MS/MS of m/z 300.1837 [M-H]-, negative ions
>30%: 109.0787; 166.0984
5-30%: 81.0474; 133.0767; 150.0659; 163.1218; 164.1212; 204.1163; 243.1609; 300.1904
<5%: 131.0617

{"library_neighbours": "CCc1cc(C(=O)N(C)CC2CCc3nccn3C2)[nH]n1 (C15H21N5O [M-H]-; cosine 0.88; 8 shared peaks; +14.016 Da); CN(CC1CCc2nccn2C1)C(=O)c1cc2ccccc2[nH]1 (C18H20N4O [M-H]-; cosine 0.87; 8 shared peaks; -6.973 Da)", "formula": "C16H23N5O", "groups": "amide; imidazole; pyrazole", "smiles": "CC(C)c1cc(C(=O)N(C)CC2CCc3nccn3C2)n[nH]1", "instrument": "Bruker timsTOF Pro 2", "collision_energy": "40 eV", "ccs": "179.5"}
